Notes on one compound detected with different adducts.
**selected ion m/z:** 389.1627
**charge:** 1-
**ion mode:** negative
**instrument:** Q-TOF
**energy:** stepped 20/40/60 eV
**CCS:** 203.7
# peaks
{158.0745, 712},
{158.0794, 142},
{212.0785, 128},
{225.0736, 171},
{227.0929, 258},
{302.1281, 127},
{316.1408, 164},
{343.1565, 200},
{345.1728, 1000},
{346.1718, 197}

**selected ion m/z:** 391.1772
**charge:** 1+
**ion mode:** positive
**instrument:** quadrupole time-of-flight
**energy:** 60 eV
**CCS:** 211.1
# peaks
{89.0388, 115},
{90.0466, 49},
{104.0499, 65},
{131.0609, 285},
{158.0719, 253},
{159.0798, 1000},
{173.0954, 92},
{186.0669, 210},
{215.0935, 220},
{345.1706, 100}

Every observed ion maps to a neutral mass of 390.1700 from 389.1627 as [M-H]-, 390.1699 from 391.1772 as [M+H]+.
Assigned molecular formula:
C22H22N4O3
Note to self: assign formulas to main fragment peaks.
from the [M+H]+ precursor, 215.0935 C11H11N4O+; 186.0669 C10H8N3O+; 159.0798 C11H11O+; 158.0719 C9H8N3+; 89.0388 C7H5+
In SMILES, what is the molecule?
Cc1cc(-n2cncn2)ccc1C(=O)N1CCC(C(=O)O)(c2ccccc2)CC1
